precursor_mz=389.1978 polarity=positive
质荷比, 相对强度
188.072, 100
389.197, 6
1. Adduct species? [M+H]+
2. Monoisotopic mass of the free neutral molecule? 388.1899
3. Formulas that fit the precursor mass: C13H33N4O5PS (-1.0 ppm), C23H24N4O2 (+1.5 ppm), C15H25F5N4O2 (+1.9 ppm), C17H32ClF3N2S (-5.6 ppm); 87 CHNOPSFCl formulas within 10 ppm
4. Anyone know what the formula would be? C23H24N4O2
5. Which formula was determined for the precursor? C23H25N4O2+
6. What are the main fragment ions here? 188.072 C11H10NO2+
7. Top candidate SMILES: N#Cc1ccc(CN2CCN(C(=O)c3ccccc3N3CCCC3=O)CC2)cc1
8. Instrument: Bruker timsTOF Pro 2
9. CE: 20 eV
10. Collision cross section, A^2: 192.2
